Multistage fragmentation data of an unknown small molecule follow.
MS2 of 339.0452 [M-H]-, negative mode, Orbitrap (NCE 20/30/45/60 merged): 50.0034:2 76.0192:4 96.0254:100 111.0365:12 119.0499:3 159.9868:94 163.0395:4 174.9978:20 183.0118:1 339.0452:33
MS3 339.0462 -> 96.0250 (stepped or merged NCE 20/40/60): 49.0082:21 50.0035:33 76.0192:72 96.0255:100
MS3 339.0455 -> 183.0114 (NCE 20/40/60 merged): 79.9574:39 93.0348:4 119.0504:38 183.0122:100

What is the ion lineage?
C14H12FN2O5S- -(C9H9NO5S)-> C5H3FN-
C14H12FN2O5S- -(C6H5FN2O2)-> C8H7O3S-
1. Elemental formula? C14H13FN2O5S
2. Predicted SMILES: O=C(O)C(Cc1ccc(O)cc1)NS(=O)(=O)c1cncc(F)c1
